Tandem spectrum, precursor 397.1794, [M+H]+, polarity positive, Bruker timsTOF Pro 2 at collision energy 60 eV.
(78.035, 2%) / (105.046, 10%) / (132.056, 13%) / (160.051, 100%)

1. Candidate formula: C20H21FN6O2
2. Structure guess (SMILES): Cc1ccn2ncc(C(=O)N3CCN(CC(=O)Nc4ccccc4F)CC3)c2n1
